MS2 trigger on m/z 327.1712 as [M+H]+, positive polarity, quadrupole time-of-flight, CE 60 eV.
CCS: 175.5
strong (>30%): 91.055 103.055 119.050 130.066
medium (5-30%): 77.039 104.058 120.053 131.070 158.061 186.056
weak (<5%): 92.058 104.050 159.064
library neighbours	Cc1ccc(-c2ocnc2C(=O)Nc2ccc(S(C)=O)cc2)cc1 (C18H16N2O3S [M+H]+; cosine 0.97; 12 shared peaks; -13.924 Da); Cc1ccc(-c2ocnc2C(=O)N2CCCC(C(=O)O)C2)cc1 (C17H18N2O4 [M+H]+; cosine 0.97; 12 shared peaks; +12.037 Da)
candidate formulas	C12H22N8OS (+0.6 ppm), C19H22N2O3 (+2.7 ppm), C16H26N2O3S (-7.6 ppm); 40 CHNOPSFCl formulas within 10 ppm
formula	C19H22N2O3
rdbe	10
name	3-[5-(4-methylphenyl)-1,3-oxazole-4-carbonyl]-3-azabicyclo[3.3.1]nonan-9-ol
smiles	Cc1ccc(-c2ocnc2C(=O)N2CC3CCCC(C2)C3O)cc1
